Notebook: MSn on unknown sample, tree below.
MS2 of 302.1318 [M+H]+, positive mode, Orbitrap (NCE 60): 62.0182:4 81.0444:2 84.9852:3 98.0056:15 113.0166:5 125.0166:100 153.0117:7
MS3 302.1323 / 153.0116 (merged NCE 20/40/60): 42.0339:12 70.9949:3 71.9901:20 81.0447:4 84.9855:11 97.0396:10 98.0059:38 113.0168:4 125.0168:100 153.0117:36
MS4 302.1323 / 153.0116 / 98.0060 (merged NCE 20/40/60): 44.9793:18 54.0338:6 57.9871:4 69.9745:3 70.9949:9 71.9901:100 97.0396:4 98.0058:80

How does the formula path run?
C16H20N3OS+, minus C10H15N gives C6H5N2OS+, minus C2HNO gives C4H4NS+
Which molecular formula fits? C16H19N3OS
Structure, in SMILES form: CCC(C)c1ccc(NC(=O)CSc2ncccn2)cc1
